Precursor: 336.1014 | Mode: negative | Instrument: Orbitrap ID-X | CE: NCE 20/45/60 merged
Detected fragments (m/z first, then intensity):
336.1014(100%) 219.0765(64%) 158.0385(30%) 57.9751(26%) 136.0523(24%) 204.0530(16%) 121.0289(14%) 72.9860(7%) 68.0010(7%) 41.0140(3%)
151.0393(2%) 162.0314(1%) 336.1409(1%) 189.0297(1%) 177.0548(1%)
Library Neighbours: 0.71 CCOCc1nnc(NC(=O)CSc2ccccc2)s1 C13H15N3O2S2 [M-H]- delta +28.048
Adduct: [M-H]-
Formula: C15H19N3O4S
Smiles: CCOCc1nnc(NC(=O)Cc2ccc(OC)c(OC)c2)s1
